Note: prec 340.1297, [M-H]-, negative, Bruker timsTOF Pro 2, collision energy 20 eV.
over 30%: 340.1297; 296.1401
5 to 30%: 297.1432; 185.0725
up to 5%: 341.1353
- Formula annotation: C18H19N3O4
- Assigned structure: O=C(O)C1CCCN(C(=O)c2ccc(-c3nc(C4CC4)no3)cc2)C1
